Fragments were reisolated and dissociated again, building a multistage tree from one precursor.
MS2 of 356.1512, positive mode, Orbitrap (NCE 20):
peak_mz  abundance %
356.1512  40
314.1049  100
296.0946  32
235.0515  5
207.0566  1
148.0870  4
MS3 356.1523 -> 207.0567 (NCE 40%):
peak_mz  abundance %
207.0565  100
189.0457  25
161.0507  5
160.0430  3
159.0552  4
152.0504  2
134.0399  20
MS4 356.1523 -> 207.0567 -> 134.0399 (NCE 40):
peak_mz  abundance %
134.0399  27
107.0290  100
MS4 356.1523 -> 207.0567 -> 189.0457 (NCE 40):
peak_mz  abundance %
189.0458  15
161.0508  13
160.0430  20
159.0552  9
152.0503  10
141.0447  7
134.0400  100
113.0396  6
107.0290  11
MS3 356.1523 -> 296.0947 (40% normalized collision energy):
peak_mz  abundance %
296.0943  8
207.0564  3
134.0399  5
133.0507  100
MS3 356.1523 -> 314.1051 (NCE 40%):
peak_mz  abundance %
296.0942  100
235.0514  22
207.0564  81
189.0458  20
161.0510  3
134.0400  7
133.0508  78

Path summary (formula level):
C18H19FN5O2+ -(C3H8O)-> C15H11FN5O+
C18H19FN5O2+ -(C3H6)-> C15H13FN5O2+
adduct	[M+H]+
formula	C18H18FN5O2
smiles	CC(C)N(C(=O)c1nn(-c2ccc(F)cc2)ccc1=O)c1cnn(C)c1
